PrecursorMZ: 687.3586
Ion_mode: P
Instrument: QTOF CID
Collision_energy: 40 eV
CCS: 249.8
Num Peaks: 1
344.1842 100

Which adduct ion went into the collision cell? [2M+H]+
What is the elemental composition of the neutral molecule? C16H21N7O2
